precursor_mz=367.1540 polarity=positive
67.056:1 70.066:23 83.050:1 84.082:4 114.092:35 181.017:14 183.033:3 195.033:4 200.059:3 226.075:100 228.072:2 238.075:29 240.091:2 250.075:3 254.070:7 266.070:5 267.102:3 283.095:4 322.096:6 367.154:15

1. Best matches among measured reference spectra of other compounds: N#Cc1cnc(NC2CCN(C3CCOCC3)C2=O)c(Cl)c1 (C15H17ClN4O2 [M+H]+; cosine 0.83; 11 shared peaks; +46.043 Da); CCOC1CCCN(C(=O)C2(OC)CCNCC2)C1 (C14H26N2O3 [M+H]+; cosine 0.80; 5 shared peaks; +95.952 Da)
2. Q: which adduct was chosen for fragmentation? [M+H]+
3. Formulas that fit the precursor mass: C9H25Cl2FN8O2 (+1.6 ppm), C14H26N2O7S (+1.8 ppm), C17H23ClN4O3 (+2.3 ppm), C15H20ClFN8 (-4.4 ppm), C13H19FN10S (-8.6 ppm); 92 CHNOPSFCl formulas within 10 ppm
4. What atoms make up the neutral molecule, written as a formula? C17H23ClN4O3
5. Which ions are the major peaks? 238.075 C11H13ClN3O+; 226.075 C10H13ClN3O+; 114.092 C6H12NO+
6. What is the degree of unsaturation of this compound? 8
7. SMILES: CN(C)C(=O)c1cnc(NC2CCN(C3CCOCC3)C2=O)c(Cl)c1
8. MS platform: Bruker timsTOF Pro 2
9. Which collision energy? 40 eV
10. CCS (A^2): 194.1
